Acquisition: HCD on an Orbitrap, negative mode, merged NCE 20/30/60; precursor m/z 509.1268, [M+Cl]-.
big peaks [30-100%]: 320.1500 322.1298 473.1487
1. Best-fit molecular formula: C25H23ClN6O2
2. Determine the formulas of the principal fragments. 473.1487 C25H22ClN6O2-; 322.1298 C17H16N5O2-
3. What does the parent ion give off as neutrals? ClH (hydrogen chloride) to 473.1487
4. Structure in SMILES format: O=C(CCCc1nnc2c(=O)n(-c3ccc(Cl)cc3)ccn12)NCCc1c[nH]c2ccccc12
5. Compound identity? 4-[7-(4-CHLOROPHENYL)-8-OXO-7H,8H-[1,2,4]TRIAZOLO[4,3-A]PYRAZIN-3-YL]-N-[2-(1H-INDOL-3-YL)ETHYL]BUTANAMIDE
